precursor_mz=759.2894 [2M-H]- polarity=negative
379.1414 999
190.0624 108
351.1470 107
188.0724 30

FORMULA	C20H20N4O4
SMILES	c1cc(C(=O)N2CCC(C)c3cccc(O)c32)nc2c1c(=O)n(C)c(=O)n2C
INSTRUMENT	Bruker timsTOF Pro 2
COLLISION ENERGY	40 eV
CCS	257.0
